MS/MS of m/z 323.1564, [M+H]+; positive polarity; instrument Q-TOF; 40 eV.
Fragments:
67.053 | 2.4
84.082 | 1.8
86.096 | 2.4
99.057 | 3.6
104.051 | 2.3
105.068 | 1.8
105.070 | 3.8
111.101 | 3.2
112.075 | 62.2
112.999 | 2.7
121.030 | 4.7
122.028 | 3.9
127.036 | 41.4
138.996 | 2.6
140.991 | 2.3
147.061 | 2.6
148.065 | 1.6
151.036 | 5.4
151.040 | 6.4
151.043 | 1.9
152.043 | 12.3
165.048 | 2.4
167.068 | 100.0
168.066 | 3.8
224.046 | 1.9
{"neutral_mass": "322.1493", "formula": "C17H20F2N2O2", "groups": "amide; lactam; benzene ring; aryl fluoride", "smiles": "CN1C(=O)CCCC1C(=O)NC1CCCc2c(F)cc(F)cc21", "name": "N-[(1R)-5,7-difluoro-1,2,3,4-tetrahydronaphthalen-1-yl]-1-methyl-6-oxopiperidine-2-carboxamide"}
